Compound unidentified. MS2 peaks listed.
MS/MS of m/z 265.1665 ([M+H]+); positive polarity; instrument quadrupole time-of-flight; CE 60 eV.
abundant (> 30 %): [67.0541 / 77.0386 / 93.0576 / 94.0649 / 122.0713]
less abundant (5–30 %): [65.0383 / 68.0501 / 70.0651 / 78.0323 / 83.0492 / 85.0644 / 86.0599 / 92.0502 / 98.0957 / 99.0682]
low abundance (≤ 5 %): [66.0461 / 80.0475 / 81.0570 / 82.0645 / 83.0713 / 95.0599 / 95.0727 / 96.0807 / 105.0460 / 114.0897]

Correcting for [M+H]+, the parent compound comes out at 265.1665 - 1.0073 = 264.1592 Da.
Candidates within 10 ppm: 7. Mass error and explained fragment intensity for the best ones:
C10H21FN4O3 -2.1 ppm, 45%
C13H20N4O2 +2.3 ppm, 99%
C11H25N2O3P -4.0 ppm, 59%
Of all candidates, C13H20N4O2 explains the product ions best (+2.3 ppm, RDBE 6).
Fragments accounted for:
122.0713 C6H8N3+, loss of C7H13NO2
94.0649 C6H8N+, loss of C7H13N3O2
93.0576 C6H7N+, loss of C7H14N3O2
86.0599 C4H8NO+, loss of C9H13N3O
85.0644 C5H9O+, loss of C8H12N4O
83.0492 C5H7O+, loss of C8H14N4O
70.0651 C4H8N+, loss of C9H13N3O2
67.0541 C5H7+, loss of C8H14N4O2
65.0383 C5H5+, loss of C8H16N4O2
Substructure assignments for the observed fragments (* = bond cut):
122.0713 *C1CCc2[nH]nnc2C1
85.0644 *CC1CCCO1
83.0492 *CC1CCCO1
Result: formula C13H20N4O2, SMILES CN(CC1CCCO1)C(=O)C1CCc2[nH]nnc2C1
